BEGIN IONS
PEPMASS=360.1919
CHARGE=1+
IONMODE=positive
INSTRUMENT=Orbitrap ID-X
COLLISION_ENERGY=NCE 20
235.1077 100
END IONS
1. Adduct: [M+H]+
2. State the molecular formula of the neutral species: C19H25N3O4
3. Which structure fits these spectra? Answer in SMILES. O=C(NCC1CC(=O)N(c2ccc3c(c2)OCO3)C1)NC1CCCCC1
